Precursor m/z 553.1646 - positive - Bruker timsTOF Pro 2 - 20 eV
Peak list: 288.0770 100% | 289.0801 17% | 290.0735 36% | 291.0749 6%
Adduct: [2M+Na]+
Neutral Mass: 265.0870
Formula: C14H16ClNO2
